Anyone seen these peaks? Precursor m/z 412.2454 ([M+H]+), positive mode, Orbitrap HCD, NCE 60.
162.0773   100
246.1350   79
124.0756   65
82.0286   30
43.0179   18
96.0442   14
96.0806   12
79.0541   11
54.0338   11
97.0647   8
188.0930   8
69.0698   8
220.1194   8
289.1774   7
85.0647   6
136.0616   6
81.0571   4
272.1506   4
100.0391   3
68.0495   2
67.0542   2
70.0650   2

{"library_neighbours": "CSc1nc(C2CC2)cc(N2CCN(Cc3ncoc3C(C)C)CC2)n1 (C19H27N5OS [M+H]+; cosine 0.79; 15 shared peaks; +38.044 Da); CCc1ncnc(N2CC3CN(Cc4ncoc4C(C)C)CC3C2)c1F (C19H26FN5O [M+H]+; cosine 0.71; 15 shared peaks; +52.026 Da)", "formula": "C21H29N7O2", "smiles": "CC(C)c1ocnc1CN1CCN(c2ncnc3c2ncn3CC2CCCO2)CC1"}
